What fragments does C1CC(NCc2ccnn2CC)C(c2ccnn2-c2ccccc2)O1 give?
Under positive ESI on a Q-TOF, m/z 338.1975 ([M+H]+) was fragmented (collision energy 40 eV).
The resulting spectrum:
dominant (over 30%):
81.0463 [C4H5N2+], 109.0772 [C6H9N2+], 130.0662, 157.0770 [C10H9N2+], 175.0877 [C10H11N2O+]
intermediate (5 to 30%):
97.0770 [C5H9N2+], 117.0585, 145.0772 [C9H9N2+]
minor (up to 5%):
103.0552, 156.0690 [C10H8N2+], 173.0714 [C10H9N2O+], 265.1454
